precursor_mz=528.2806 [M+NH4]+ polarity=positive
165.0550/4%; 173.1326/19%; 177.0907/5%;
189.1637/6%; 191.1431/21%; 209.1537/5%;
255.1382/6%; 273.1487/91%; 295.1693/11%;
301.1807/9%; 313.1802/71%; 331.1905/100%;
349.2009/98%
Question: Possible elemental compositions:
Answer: C19H37F2N8O2PS (+0.4 ppm), C26H38O10 (+0.5 ppm), C19H35F5N4O6 (-1.8 ppm); 131 CHNOPSFCl formulas within 5 ppm
Question: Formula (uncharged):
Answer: C26H38O10
Question: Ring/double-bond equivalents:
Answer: 8
Question: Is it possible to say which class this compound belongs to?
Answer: Lipids and lipid-like molecules > Prenol lipids > Terpene glycosides
Question: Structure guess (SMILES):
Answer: C=C1CCC2C(C)(CO)C(OC3OC(CO)C(O)C(O)C3O)CCC2(C)C1C(=O)CC1=CCOC1=O
Question: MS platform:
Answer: Orbitrap ID-X
Question: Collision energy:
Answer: 15% (normalized)
